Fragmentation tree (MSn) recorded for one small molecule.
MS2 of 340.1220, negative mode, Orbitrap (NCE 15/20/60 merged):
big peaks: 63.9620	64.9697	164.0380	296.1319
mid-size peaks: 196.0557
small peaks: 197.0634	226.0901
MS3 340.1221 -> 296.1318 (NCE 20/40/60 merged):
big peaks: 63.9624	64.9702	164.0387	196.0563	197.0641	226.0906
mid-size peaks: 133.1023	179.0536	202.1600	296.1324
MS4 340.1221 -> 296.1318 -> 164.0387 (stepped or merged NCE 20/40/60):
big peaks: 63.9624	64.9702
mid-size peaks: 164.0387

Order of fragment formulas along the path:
C16H22NO5S- -(CO2)-> C15H22NO3S- -(C10H12)-> C5H10NO3S-
Precursor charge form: [M-H]-
Formula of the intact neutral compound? C16H23NO5S
Tentative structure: Cc1cc(C)c(S(=O)(=O)N(C)C2CCOC2)c(C)c1CC(=O)O
